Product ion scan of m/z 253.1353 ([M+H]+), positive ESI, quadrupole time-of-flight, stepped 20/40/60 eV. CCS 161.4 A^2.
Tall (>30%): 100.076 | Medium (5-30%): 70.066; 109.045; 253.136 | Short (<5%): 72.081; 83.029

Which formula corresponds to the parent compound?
C13H17FN2O2
Q: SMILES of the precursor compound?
O=C(CN1CCOCC1)NCc1ccc(F)cc1
